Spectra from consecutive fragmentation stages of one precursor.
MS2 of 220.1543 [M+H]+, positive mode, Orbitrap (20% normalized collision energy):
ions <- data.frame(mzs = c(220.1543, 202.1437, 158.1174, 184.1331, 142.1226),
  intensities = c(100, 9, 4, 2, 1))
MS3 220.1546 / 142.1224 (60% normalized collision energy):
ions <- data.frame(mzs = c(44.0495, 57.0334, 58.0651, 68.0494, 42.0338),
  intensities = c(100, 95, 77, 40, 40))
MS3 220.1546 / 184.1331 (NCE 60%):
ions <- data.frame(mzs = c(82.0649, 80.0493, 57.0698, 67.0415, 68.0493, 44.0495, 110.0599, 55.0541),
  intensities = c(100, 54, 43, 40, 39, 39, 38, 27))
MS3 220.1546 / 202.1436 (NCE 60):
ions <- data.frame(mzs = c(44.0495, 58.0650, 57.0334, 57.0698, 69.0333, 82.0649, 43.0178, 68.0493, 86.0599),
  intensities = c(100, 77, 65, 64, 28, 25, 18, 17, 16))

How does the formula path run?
C10H22NO4+, minus C2H6O3 gives C8H16NO+
C10H22NO4+, minus H4O2 gives C10H18NO2+
C10H22NO4+, minus H2O gives C10H20NO3+
Q: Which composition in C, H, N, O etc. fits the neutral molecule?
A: C10H21NO4
Q: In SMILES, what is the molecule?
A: CCCCN1CC(O)C(O)C(O)C1CO
Q: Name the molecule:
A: Miglustat
